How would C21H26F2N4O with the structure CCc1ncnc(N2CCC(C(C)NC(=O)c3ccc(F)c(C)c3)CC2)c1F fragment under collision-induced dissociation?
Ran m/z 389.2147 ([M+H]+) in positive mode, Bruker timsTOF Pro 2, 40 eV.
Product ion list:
{"peaks": {"109.045": [75, "C7H6F+"], "137.040": [1000, "C8H6FO+"], "154.078": [256, "C7H9FN3+"], "168.094": [78, "C8H11FN3+"], "236.156": 73, "389.216": [61, "C21H27F2N4O+"]}}
Collision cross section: 195.3
